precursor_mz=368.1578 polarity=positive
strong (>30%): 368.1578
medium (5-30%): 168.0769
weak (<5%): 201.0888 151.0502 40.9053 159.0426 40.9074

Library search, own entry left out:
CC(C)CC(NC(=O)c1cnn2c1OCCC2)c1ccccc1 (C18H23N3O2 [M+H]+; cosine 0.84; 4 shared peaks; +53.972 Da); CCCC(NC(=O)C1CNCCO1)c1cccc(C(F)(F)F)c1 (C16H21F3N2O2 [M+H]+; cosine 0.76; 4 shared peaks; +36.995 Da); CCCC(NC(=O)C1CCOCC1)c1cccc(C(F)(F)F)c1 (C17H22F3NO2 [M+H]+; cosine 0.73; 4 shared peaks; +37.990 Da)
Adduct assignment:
[M+H]+
Formula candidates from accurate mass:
C18H20F3N3O2 (-0.6 ppm), C16H31ClNO2PS (+1.0 ppm), C20H24ClF2NO (-2.5 ppm), C11H17F4N9O (+3.6 ppm); 36 CHNOPSFCl formulas within 5 ppm
What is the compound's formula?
C18H20F3N3O2
Elemental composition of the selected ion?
C18H21F3N3O2+
Contained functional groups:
amide; benzene ring; pyrazole; trifluoromethyl
Proposed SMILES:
n1cc(C(=O)NC(c2cccc(C(F)(F)F)c2)C(C)C)c2n1CCCO2
Instrument:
Orbitrap ID-X
CE:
15% (normalized)
